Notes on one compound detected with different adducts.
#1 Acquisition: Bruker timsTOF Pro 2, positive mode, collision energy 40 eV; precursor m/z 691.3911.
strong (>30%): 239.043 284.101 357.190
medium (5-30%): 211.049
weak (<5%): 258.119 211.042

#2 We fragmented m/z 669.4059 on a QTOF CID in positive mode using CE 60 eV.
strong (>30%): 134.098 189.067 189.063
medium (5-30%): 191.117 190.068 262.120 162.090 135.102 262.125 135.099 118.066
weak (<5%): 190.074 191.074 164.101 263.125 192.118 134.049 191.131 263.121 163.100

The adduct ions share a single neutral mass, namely 334.2009 from 691.3911 as [2M+Na]+, 334.1993 from 669.4059 as [2M+H]+.
{"formula": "C17H26N4O3", "fragments": "from the [2M+Na]+ precursor, 357.190 C17H26N4NaO3+, 284.101 C13H15N3NaO3+, 239.043 C11H8N2NaO3+, 211.049 C10H8N2NaO2+", "smiles": "C(=O)(NCC(C)C)NC(=O)CNC(C(=O)N(C)C)c1ccccc1"}
